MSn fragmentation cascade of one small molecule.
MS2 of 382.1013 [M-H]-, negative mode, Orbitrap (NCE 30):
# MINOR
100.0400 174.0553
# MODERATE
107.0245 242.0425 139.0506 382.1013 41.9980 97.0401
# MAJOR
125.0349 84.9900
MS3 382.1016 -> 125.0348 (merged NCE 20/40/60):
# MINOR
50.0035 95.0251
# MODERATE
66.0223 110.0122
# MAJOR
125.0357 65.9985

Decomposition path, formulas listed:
C17H15F3N3O4- -(C12H10F3NO2)-> C5H5N2O2-
Q: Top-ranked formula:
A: C17H16F3N3O4
Q: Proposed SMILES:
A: COC(=O)c1cnn(CC(=O)NC2(c3ccc(OC(F)(F)F)cc3)CC2)c1
